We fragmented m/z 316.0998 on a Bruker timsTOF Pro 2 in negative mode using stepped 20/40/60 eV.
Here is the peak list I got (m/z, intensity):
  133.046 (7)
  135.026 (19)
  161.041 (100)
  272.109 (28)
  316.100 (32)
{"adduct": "[M-H]-", "formula": "C17H16FNO4", "rdbe": "10", "smiles": "O=C(O)C1CCCN(C(=O)c2occc2-c2ccc(F)cc2)C1"}
